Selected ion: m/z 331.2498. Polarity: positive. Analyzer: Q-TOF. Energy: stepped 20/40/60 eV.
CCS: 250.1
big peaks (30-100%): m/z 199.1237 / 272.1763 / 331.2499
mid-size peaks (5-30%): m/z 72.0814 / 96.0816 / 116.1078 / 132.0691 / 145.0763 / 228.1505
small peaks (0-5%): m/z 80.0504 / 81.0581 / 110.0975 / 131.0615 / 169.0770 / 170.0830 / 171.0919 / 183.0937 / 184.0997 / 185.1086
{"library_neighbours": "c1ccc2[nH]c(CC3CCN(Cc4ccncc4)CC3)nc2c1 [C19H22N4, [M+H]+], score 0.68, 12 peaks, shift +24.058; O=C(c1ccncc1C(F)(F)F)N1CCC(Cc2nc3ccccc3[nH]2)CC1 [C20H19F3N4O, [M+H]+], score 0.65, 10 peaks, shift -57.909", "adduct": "[M+H]+", "formula": "C19H30N4O", "smiles": "CCN(C)CC(O)CN1CCC(Cc2nc3ccccc3[nH]2)CC1", "name": "1-{4-[(1H-1,3-benzodiazol-2-yl)methyl]piperidin-1-yl}-3-[ethyl(methyl)amino]propan-2-ol"}
